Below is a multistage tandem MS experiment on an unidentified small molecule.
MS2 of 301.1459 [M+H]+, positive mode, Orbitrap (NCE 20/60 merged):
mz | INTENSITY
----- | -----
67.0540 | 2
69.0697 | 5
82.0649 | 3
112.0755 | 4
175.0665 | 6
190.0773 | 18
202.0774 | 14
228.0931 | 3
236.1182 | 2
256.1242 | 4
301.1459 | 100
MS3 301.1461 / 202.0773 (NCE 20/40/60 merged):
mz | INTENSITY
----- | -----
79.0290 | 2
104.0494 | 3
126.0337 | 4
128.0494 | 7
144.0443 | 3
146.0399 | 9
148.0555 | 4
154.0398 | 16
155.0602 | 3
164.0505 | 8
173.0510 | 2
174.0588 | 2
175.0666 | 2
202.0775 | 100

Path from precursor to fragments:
C16H18FN4O+, minus C5H9NO gives C11H9FN3+
What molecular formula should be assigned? C16H17FN4O. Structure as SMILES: O=C(Nc1ncnc(-c2ccccc2)c1F)C1CCNCC1.
